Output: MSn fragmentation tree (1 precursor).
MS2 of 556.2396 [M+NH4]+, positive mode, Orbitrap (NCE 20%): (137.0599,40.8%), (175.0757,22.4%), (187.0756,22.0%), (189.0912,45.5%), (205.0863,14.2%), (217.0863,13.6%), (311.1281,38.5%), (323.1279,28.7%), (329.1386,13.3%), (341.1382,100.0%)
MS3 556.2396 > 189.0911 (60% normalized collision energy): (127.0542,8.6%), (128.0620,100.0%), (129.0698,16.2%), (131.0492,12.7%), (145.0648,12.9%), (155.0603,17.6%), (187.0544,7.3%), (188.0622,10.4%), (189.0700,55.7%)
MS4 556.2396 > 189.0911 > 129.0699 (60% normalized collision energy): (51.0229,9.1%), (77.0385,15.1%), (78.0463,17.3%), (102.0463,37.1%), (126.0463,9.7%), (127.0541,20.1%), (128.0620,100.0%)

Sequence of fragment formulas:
C26H38NO12+ -(C14H25NO10)-> C12H13O2+ -(C2H4O2)-> C10H9+
Formula: C26H34O12. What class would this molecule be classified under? Lignans, neolignans and related compounds > Lignan glycosides. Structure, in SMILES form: COc1cc(C(O)C2COC(c3ccc(OC4OC(CO)C(O)C(O)C4O)c(OC)c3)C2CO)ccc1O. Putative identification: challenge-125. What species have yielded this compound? Saussurea laniceps.
